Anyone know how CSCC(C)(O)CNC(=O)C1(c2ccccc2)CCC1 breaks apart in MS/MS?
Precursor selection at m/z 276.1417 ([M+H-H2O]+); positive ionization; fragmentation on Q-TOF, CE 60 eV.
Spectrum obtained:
mz & int \\
138.012 & 3 \\
131.084 & 11 \\
129.071 & 13 \\
128.065 & 3 \\
116.062 & 12 \\
115.055 & 13 \\
103.055 & 77 \\
102.046 & 4 \\
91.054 & 100 \\
79.056 & 2 \\
77.039 & 11 \\
Collision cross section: 168.9
